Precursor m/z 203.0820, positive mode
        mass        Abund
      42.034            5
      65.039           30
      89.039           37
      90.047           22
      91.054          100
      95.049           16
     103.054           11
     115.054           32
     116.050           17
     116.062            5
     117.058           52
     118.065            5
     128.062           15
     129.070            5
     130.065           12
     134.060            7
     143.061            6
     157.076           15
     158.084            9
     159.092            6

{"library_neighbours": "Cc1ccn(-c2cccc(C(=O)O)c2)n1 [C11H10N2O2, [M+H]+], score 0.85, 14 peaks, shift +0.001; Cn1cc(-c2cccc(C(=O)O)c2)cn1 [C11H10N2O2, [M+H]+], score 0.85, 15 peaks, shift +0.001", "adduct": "[M+H]+", "formula": "C11H10N2O2", "neutral_losses": "CO2 (carbon dioxide) to 159.092, CH2O2 (formic acid (or H2O + CO)) to 157.076", "smiles": "Cc1nnc2ccc(C(=O)O)cc2c1C", "instrument": "Orbitrap ID-X", "collision_energy": "NCE 75"}
